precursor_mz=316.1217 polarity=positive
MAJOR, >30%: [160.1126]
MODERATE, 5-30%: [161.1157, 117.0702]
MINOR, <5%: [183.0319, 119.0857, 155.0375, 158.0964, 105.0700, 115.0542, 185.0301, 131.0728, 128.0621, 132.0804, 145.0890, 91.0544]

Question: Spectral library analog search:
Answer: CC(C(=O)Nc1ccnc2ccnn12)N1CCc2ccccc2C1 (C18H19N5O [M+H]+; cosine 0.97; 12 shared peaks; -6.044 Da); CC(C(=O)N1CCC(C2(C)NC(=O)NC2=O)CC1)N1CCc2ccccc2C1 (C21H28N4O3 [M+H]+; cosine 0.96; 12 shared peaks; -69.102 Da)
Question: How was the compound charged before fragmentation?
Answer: [M+H]+
Question: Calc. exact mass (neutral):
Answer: 315.1138
Question: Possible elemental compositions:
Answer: C17H18ClN3O (+1.9 ppm), C15H22FNOS2 (+5.5 ppm), C13H24Cl2FNO2 (-7.6 ppm), C13H22N3O2PS (-8.3 ppm); 43 CHNOPSFCl formulas within 10 ppm
Question: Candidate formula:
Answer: C17H18ClN3O
Question: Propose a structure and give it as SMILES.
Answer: CC(C(=O)Nc1ccc(Cl)cn1)N1CCc2ccccc2C1
Question: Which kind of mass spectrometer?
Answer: Bruker timsTOF Pro 2
Question: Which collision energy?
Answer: 40 eV
Question: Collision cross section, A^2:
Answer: 174.4
